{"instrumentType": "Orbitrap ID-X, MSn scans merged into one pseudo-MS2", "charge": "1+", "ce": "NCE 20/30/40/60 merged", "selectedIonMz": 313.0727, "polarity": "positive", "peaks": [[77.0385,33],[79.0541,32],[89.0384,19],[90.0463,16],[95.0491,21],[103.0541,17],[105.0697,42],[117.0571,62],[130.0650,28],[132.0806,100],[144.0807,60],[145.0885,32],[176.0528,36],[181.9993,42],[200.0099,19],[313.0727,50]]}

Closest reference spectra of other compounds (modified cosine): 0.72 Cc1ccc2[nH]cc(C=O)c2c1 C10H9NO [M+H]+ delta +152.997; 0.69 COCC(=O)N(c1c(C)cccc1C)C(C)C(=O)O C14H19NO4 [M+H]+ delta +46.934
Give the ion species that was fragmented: [M+H]+
Anyone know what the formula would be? C13H11F3N4S
What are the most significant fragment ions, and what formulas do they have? 181.9993 C4H3F3N3S+, 144.0807 C10H10N+, 132.0806 C9H10N+
2D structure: Cc1ccc(C2=Nn3c(nnc3C(F)(F)F)SC2)c(C)c1
